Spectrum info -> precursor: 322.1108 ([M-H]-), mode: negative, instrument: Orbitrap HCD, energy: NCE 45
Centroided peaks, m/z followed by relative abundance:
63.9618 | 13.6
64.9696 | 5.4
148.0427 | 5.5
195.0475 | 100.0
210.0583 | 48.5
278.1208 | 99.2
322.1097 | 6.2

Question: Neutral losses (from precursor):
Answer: CO2 (carbon dioxide) to 278.1208
Question: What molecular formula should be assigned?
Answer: C16H21NO4S
Question: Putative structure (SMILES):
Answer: O=C(O)C1CCN(S(=O)(=O)c2ccc3c(c2)CCCC3)CC1
